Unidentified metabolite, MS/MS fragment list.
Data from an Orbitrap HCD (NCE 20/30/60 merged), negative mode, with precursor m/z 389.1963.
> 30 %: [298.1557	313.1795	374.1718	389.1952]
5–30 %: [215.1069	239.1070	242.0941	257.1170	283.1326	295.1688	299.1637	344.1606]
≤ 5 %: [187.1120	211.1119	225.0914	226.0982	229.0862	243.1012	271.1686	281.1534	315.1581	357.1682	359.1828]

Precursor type [M-H]-; M(neutral) = 389.1963 + 1.0073 = 390.2036 Da.
5 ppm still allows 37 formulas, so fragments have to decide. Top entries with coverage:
C12H28F2N6O6 -0.7 ppm, 98%
C14H33F2N4O2PS +1.5 ppm, 85%
C22H30O6 -1.7 ppm, 99%
C13H32FN4O6P -2.0 ppm, 94%
C15H30N6O4S -3.5 ppm, 85%
Rather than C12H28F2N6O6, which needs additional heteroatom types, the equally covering C22H30O6 is selected (-1.7 ppm, RDBE 8).
What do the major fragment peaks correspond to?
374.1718 C21H26O6-, loss of a methyl radical (CH3)
313.1795 C20H25O3-, loss of C2H4O3
299.1637 C19H23O3-, loss of C3H6O3
298.1557 C19H22O3-, loss of C3H7O3
295.1688 C20H23O2-, loss of C2H6O4
283.1326 C18H19O3-, loss of C4H10O3
242.0941 C15H14O3-, loss of C7H15O3
239.1070 C16H15O2-, loss of C6H14O4
215.1069 C14H15O2-, loss of C8H14O4
Which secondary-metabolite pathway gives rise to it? Terpenoids > Diterpenoids
Where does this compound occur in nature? Salvia rosmarinus, Salvia officinalis
Matched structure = 11,12-Dihydroxy-7,14-dimethoxy-8,11,13-abietatrien-20,6-olide, C22H30O6, COc1c(C(C)C)c(O)c(O)c2c1C(OC)C1OC(=O)C23CCCC(C)(C)C13
